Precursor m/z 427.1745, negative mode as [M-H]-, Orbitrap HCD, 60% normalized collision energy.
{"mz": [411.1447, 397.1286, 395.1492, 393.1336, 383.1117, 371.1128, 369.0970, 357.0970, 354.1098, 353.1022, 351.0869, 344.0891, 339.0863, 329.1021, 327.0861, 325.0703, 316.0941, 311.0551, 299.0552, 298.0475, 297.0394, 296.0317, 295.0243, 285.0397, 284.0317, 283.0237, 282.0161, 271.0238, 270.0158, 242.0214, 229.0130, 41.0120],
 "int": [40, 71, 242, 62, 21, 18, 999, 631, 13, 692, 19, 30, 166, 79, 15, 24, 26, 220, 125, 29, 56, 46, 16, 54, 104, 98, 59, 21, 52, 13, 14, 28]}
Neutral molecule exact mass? 428.1835. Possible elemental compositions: C13H29F4N4O5P (+1.4 ppm), C22H30F2O4S (-3.5 ppm), C24H28O7 (-4.0 ppm), C16H30ClFN4O6 (-4.7 ppm), C22H31Cl2FN2O (+4.7 ppm); 77 CHNOPSFCl formulas within 5 ppm. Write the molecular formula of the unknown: C24H28O7. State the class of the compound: Organoheterocyclic compounds > Benzopyrans. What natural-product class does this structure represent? Shikimates and Phenylpropanoids > Xanthones > Plant xanthones. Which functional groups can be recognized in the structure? phenol, alcohol, methoxy, benzene ring, prenyl. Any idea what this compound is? Cratoxylone. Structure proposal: COc1c(O)cc2oc3cc(O)c(CCC(C)(C)O)c(O)c3c(=O)c2c1CC=C(C)C. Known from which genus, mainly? Garcinia.
